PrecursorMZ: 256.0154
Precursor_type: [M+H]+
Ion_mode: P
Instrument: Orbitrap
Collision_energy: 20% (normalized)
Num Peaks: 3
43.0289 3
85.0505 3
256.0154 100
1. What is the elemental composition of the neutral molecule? C9H7Cl2N5
2. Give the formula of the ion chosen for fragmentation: C9H8Cl2N5+
3. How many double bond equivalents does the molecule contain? 8
4. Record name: Irsogladine
5. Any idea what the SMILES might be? Nc1nc(N)nc(-c2cc(Cl)ccc2Cl)n1
